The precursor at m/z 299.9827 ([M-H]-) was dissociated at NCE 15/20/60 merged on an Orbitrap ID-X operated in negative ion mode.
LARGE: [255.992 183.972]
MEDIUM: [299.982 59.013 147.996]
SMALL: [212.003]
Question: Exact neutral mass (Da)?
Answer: 300.9909
Question: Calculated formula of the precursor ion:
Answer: C12H8Cl2NO4-
Question: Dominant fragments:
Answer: 255.992 C11H8Cl2NO2-; 212.003 C10H8Cl2N-; 183.972 C8H4Cl2N-; 147.996 C8H3ClN-; 59.013 C2H3O2-
Question: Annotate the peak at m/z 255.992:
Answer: C11H8Cl2NO2-
Question: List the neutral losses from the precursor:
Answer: CO2 (carbon dioxide) to 255.992
Question: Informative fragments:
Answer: 59.013 = acetate or sugar cross-ring ion
Question: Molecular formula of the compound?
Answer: C12H9Cl2NO4
Question: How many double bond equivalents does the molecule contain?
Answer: 8
Question: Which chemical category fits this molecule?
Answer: Indoles and derivatives / Indolecarboxylic acids and derivatives
Question: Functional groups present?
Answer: carboxylic acid; benzene ring; indole; aryl chloride
Question: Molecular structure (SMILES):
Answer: O=C(O)CCc1c(C(=O)O)[nH]c2cc(Cl)cc(Cl)c12
